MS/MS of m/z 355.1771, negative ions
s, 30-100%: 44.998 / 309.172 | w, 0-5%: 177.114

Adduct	[M+HCOO]-
Formula	C18H22N4O
Smiles	O=C(CCc1ccccc1)N1CCC(Nc2ccncn2)CC1
Instrument	Orbitrap ID-X
Collision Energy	NCE 20
